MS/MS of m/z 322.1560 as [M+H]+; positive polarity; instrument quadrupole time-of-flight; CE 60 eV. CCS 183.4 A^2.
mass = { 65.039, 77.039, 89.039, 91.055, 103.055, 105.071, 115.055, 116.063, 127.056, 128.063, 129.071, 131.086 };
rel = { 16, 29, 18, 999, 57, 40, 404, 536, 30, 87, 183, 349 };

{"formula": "C19H19N3O2", "groups": "amide, benzene ring, pyridine", "smiles": "Cc1cc(C(=O)NCc2ccc3c(c2)CCC3)c2c(C)noc2n1"}
